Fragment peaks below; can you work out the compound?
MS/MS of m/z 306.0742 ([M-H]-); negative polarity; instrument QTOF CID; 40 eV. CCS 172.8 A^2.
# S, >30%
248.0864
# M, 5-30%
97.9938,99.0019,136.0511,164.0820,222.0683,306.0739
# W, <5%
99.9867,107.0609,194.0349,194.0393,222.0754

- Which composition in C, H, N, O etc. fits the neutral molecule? C14H17N3OS2
- Assigned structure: CC(C(=O)Nc1nccs1)N1CCCC1c1ccsc1
